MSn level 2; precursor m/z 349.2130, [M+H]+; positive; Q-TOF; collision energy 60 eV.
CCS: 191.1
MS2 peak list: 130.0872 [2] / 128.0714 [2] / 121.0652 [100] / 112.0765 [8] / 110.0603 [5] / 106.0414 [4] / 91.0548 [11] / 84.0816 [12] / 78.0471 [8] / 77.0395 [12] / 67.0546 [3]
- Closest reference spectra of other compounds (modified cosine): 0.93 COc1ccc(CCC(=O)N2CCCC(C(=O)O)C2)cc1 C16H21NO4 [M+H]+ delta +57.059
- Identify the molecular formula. C19H28N2O4
- Suggested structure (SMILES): COc1ccc(CNC(=O)N2CCC(C(=O)OC(C)(C)C)CC2)cc1
